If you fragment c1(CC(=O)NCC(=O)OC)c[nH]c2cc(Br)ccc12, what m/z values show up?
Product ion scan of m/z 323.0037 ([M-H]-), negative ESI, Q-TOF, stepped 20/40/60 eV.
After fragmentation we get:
dominant [>30%]: 323.0035	193.9609	78.9179. intermediate [5-30%]: 290.9769. minor [<5%]: 247.9704	207.9773.
CCS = 187.4
